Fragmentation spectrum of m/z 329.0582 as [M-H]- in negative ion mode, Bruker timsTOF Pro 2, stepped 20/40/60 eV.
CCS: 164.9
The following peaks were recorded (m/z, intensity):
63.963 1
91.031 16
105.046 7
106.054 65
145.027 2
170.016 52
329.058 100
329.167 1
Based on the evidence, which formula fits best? C14H13F3N2O2S. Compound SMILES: c1ccc(CS(=O)(=O)Nc2cccnc2C)c(C(F)(F)F)c1.
